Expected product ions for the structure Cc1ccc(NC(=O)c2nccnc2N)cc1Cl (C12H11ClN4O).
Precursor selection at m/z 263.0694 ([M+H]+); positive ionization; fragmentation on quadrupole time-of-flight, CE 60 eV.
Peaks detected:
#Mass	Abund
67.029	97
89.039	13
90.047	5
94.041	100
96.055	3
99.000	6
106.066	3
107.073	2
125.016	6
182.072	3
208.073	4
209.081	3
